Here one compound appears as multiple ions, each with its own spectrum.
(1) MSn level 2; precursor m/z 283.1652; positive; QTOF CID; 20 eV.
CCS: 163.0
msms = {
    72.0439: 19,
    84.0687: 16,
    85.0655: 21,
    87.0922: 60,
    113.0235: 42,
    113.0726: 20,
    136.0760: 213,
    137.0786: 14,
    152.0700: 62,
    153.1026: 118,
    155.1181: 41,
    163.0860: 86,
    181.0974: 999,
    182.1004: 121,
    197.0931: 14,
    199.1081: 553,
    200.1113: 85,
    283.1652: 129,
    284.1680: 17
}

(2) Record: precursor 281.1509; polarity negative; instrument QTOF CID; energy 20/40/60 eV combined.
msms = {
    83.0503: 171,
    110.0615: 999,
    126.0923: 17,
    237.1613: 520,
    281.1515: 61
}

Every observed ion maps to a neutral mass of 282.1579 from 283.1652 as [M+H]+; 282.1582 from 281.1509 as [M-H]-.
- Formula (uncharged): C14H22N2O4
- Annotate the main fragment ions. from the [M-H]- precursor, 237.1613 C13H21N2O2-, 110.0615 C6H8NO-, 83.0503 C5H7O-
- Candidate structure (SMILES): CC(C)(C)C(=O)N1CCN(C(=O)C2(C(=O)O)CC2)CC1
